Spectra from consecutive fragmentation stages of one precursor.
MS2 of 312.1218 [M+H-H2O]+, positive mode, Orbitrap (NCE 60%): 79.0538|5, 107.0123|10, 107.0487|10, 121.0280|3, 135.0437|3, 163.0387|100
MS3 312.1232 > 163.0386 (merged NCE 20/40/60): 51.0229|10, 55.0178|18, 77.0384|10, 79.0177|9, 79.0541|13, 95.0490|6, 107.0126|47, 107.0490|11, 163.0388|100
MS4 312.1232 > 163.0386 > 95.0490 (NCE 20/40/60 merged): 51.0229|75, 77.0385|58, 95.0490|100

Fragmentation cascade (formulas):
C18H18NO4+ -(C9H11NO)-> C9H7O3+ -(C3O2)-> C6H7O+
1. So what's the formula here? C18H19NO5
2. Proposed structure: O=C(NCC1(O)CCCc2occc21)c1cccc2c1OCCO2
